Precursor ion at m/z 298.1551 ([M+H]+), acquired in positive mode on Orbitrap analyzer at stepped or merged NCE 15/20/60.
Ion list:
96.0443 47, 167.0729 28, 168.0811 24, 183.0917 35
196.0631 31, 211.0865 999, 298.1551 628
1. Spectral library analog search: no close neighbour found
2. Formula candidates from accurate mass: C17H19N3O2 (+0.3 ppm), C10H19N9S (-2.0 ppm), C12H20ClN7 (+3.2 ppm); 11 CHNOPSFCl formulas within 5 ppm
3. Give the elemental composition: C17H19N3O2
4. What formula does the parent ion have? C17H20N3O2+
5. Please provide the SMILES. c1(C)ccc(-c2cccnc2)cc1NC(=O)N1CCOCC1
